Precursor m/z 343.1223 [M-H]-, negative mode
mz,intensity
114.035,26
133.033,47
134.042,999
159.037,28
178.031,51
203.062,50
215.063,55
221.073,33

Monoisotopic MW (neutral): 344.1285
Formulas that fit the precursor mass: C16H22ClFN2O3 (-2.1 ppm), C17H17FN4O3 (+3.2 ppm), C12H24O11 (-6.6 ppm); 70 CHNOPSFCl formulas within 10 ppm
Assigned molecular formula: C17H17FN4O3
Annotated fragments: 221.073 C11H10FN2O2-, 215.063 C12H8FN2O-, 203.062 C11H8FN2O-, 134.042 C8H5FN-, 133.033 C8H4FN-
How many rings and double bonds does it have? 11
Molecular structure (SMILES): Cc1noc(C2C(C)OCCN2C(=O)c2cc3c(F)cccc3[nH]2)n1
Instrument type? Bruker timsTOF Pro 2
CE: 40 eV
CCS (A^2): 182.0
